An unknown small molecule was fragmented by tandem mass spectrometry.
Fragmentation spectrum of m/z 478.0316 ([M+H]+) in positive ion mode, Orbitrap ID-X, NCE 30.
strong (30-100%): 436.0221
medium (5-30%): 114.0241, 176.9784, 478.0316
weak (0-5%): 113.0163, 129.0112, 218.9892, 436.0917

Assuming [M+H]+, subtracting the adduct gives 478.0316 - 1.0073 = 477.0243 Da for the neutral.
Formula: C15H13F6N3O4S2, -1.8 ppm, RDBE 8 (one of 212 candidates at 5 ppm).
Identify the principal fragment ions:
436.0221 C13H12F6N3O3S2+, loss of ketene (C2H2O)
218.9892 C6H7N2O3S2+, loss of C9H7F6NO
176.9784 C4H5N2O2S2+, loss of C11H9F6NO2
113.0163 C4H5N2S+, loss of C11H9F6NO4S
The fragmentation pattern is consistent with CC(=O)Nc1nc(C)c(S(=O)(=O)Nc2ccc(C(O)(C(F)(F)F)C(F)(F)F)cc2)s1, formula C15H13F6N3O4S2.
Assign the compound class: Sulfanilides
